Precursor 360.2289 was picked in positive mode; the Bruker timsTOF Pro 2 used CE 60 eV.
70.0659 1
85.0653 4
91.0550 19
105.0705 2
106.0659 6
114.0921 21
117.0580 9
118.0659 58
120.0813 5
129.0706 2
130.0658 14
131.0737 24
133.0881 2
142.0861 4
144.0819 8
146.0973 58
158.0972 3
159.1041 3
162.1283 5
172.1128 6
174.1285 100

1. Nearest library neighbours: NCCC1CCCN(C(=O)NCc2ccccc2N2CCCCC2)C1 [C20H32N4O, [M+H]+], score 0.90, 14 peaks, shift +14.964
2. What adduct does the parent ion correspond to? [M+H]+
3. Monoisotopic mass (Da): 359.2209
4. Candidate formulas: C20H29N3O3 (+2.0 ppm), C16H33F3NO2P (+4.2 ppm), C15H30ClN7O (+4.4 ppm); 28 CHNOPSFCl formulas within 10 ppm
5. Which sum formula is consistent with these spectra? C20H29N3O3
6. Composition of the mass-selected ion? C20H30N3O3+
7. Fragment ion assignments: 174.1285 C12H16N+; 146.0973 C10H12N+; 131.0737 C9H9N+; 118.0659 C8H8N+; 114.0921 C6H12NO+
8. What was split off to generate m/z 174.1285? C8H14N2O3
9. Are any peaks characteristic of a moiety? 91.0550 = benzyl/tropylium
10. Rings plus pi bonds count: 8
11. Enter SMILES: O=C(CN1CCCCC(O)C1=O)NCc1ccccc1N1CCCCC1
12. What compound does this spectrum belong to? 2-(3-hydroxy-2-oxoazepan-1-yl)-N-{[2-(piperidin-1-yl)phenyl]methyl}acetamide
